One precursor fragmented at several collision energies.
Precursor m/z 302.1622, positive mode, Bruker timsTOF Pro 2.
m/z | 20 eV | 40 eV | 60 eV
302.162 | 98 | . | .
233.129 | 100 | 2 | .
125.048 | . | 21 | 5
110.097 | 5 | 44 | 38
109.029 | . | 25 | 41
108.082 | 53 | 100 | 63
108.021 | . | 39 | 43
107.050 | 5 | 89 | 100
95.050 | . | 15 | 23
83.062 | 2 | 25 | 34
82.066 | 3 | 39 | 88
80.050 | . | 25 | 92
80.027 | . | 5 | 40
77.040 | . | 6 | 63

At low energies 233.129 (C13H17N2O2+) dominates the spectrum; 107.050 (C7H7O+) does so at high energies.
Q: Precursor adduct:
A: [M+H]+
Q: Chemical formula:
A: C15H19N5O2
Q: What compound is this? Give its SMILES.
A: O=C(NC1CCNC12CCC2)c1ccc(Cn2ccnn2)o1
